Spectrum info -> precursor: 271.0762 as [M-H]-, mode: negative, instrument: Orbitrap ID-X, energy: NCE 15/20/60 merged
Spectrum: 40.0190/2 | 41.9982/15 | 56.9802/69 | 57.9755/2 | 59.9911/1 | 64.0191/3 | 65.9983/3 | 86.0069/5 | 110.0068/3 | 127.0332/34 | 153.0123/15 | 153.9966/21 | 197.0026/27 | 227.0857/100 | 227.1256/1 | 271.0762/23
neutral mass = 272.0831
precursor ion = C11H15N2O4S-
fragments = 227.0857 C10H15N2O2S-; 197.0026 C7H5N2O3S-; 153.9966 C6H4NO2S-; 127.0332 C5H7N2S-; 41.9982 CNO-
neutral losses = CO2 (carbon dioxide) to 227.0857
diagnostic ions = 41.9982 = cyanate
formula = C11H16N2O4S
rdbe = 5
groups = carboxylic acid; carbamate; thiazole
smiles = CC(C)(C)OC(=O)NCCc1nc(C(=O)O)cs1
